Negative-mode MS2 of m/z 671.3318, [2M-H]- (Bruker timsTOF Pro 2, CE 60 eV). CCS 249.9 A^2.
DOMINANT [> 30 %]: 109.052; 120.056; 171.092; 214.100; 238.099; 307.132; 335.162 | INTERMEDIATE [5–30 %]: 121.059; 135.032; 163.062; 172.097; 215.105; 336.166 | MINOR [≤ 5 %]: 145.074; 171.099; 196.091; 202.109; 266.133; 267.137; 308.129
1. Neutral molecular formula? C18H20N6O
2. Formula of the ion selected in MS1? C36H39N12O2-
3. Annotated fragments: 335.162 C18H19N6O-, 307.132 C16H15N6O-, 214.100 C12H12N3O-, 120.056 C6H6N3-, 109.052 C4H5N4-
4. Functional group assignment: amide, pyridine, imidazole
5. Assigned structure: Cc1c(C(=O)NC2(c3nnc[nH]3)CCC2)ccc2cnc(C3CC3)n12
